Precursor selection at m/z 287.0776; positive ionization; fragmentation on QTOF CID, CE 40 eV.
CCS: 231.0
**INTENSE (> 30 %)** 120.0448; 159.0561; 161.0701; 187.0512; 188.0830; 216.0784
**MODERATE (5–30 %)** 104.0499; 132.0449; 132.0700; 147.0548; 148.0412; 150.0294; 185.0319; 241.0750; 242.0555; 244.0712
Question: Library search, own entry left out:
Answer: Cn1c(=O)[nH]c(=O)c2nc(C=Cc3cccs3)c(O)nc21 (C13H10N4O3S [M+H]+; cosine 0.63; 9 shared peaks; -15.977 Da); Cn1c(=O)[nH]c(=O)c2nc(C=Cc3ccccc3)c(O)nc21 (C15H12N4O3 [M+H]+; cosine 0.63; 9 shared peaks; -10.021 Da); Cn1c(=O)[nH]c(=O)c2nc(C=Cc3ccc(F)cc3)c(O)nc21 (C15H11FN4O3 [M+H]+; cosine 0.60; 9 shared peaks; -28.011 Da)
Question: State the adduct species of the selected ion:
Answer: [M+H]+
Question: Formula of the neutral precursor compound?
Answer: C13H10N4O4
Question: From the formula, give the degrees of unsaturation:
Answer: 11
Question: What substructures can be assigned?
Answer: furan, pyrimidine
Question: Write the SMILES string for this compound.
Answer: Cn1c(=O)[nH]c(=O)c2nc(C=Cc3ccco3)c(O)nc21
